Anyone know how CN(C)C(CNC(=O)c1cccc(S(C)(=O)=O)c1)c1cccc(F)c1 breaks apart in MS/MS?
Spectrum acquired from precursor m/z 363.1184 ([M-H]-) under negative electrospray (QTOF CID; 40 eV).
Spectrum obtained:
# tall [above 30% of base peak]
78.9859 [CH3O2S-],196.0071 [C8H6NO3S-]
# medium [5-30%]
92.0259,132.0445 [C8H6NO-],134.0401 [C8H5FN-],155.0169 [C7H7O2S-],211.0297
# short [below 5%]
193.9907 [C8H4NO3S-]
